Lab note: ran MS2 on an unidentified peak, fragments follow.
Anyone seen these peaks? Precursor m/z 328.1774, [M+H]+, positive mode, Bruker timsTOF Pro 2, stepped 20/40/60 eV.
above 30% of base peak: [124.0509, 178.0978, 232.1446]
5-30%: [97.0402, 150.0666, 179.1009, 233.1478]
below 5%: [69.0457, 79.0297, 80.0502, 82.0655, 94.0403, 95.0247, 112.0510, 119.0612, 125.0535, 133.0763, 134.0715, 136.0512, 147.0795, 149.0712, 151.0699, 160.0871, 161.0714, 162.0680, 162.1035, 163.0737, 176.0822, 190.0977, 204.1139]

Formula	C17H21N5O2
Smiles	c1cnc(OC2CCN(c3nccnc3OC3CCC3)CC2)cn1
Name	2-cyclobutoxy-3-[4-(pyrazin-2-yloxy)piperidin-1-yl]pyrazine
